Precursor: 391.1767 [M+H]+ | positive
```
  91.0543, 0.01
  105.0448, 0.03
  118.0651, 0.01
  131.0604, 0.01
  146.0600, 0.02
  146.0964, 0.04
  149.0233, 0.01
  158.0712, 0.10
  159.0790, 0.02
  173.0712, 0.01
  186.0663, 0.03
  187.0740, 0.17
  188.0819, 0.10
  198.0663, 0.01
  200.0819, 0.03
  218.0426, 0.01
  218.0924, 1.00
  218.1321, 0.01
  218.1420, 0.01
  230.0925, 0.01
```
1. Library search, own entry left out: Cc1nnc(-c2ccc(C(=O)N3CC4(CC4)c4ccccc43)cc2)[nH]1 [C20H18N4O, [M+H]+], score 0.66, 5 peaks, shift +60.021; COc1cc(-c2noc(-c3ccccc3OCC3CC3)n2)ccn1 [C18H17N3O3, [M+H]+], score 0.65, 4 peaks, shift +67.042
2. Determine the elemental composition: C22H22N4O3
3. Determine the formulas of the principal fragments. 218.0924 C11H12N3O2+; 188.0819 C10H10N3O+; 187.0740 C10H9N3O+; 158.0712 C9H8N3+; 146.0964 C10H12N+
4. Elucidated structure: COCc1cc(=O)n(CC(=O)Nc2ccc3c(c2)CCC3)c(-c2ccncc2)n1
5. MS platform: Orbitrap ID-X
6. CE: NCE 60%
